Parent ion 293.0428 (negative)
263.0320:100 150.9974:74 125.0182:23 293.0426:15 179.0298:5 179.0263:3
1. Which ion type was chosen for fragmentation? [M-H]-
2. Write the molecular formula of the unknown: C13H14N2O2S2
3. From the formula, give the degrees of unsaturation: 8
4. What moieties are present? amide, thiophene, thiazole
5. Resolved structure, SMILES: CCc1ccsc1C(=O)Nc1nc2c(s1)COCC2
6. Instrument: Bruker timsTOF Pro 2
7. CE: stepped 20/40/60 eV
8. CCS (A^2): 170.5
